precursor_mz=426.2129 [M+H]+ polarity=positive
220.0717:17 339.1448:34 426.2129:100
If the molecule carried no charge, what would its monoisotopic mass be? 425.2063. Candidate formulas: C14H31N7O6S (-0.1 ppm), C20H35ClF2NO2P (-1.4 ppm), C22H27N5O4 (-1.6 ppm), C22H30ClF2N3O (+2.5 ppm); 47 CHNOPSFCl formulas within 5 ppm. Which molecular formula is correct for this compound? C22H27N5O4. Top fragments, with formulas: 339.1448 C18H19N4O3+; 220.0717 C10H10N3O3+. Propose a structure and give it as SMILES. Cn1c(=O)c2cc(C(=O)Nc3ccc(CCN4CCOCC4)cc3)n(C)c2n(C)c1=O. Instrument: Orbitrap ID-X. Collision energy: 20% (normalized).
